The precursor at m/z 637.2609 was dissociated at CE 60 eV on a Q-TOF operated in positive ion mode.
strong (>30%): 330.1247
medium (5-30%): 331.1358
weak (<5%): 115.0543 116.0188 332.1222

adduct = [2M+Na]+
neutral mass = 307.1354
formula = C15H21N3O2S
precursor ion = C30H42N6NaO4S2+
fragments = 330.1247 C15H21N3NaO2S+
smiles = C1CN(C(=O)c2cccs2)CCN1C(=O)N1CCCCC1
